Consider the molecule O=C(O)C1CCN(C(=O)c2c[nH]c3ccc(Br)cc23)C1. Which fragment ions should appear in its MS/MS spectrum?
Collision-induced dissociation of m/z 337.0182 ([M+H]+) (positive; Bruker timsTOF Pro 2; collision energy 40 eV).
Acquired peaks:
mass_to_charge: 70.066, rel: 2, ann: C4H8N+
mass_to_charge: 98.060, rel: 8, ann: C5H8NO+
mass_to_charge: 116.071, rel: 6, ann: C5H10NO2+
mass_to_charge: 143.037, rel: 6, ann: C9H5NO+
mass_to_charge: 193.960, rel: 5, ann: C8H5BrN+
mass_to_charge: 221.955, rel: 100, ann: C9H5BrNO+
CCS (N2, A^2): 169.7
